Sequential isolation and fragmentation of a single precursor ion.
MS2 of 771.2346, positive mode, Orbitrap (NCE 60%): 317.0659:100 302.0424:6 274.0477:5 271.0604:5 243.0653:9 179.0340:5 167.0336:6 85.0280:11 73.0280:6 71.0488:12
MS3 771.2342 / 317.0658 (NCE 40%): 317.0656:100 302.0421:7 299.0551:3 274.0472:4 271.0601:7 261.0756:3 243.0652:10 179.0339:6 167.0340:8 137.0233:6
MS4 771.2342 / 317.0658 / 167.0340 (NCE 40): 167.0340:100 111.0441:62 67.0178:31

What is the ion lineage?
C34H43O20+, minus C18H30O13 gives C16H13O7+, minus C8H6O3 gives C8H7O4+
{"adduct": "[M+H]+", "formula": "C34H42O20", "smiles": "COc1cc(O)c2c(=O)c(OC3OC(COC4OC(C)C(O)C(OC5OC(C)C(O)C(O)C5O)C4O)C(O)C(O)C3O)c(-c3ccc(O)c(O)c3)oc2c1", "name": "Xanthorhamnin"}
